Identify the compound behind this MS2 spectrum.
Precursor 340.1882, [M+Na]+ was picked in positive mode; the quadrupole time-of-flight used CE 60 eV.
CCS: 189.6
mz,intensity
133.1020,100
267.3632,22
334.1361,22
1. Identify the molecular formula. C19H27NO3
2. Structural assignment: CCOC1(C)CCN(C(=O)C2COc3cc(C)c(C)cc32)CC1
3. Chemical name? 1-(5,6-dimethyl-2,3-dihydro-1-benzofuran-3-carbonyl)-4-ethoxy-4-methylpiperidine
